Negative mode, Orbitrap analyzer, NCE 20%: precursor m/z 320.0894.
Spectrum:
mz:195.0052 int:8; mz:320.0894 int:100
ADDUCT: [M-H]-
FORMULA: C15H19N3OS2
FRAGMENTS: 195.0052 C8H7N2S2-
SMILES: Cc1ccc(-c2csc(NC(=O)CCC3CCNC3)n2)s1
